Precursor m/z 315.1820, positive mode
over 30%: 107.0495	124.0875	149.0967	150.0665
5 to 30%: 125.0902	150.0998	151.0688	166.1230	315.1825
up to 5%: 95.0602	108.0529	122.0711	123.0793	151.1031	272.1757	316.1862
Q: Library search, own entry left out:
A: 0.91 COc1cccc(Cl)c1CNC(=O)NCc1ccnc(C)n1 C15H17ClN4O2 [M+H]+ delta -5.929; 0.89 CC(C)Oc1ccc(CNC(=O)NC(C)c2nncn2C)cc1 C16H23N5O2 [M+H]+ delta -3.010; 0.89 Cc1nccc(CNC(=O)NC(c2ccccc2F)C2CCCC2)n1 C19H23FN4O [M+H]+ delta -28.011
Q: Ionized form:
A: [M+H]+
Q: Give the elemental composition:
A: C17H22N4O2
Q: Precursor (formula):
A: C17H23N4O2+
Q: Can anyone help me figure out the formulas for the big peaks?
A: 166.1230 C10H16NO+; 150.0665 C7H8N3O+; 149.0967 C10H13O+; 124.0875 C6H10N3+; 107.0495 C7H7O+
Q: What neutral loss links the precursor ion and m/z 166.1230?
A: C7H7N3O
Q: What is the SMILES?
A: Cc1nccc(CNC(=O)NCc2ccccc2OC(C)C)n1
Q: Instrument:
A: Bruker timsTOF Pro 2
Q: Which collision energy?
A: 20 eV
Q: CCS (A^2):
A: 175.1
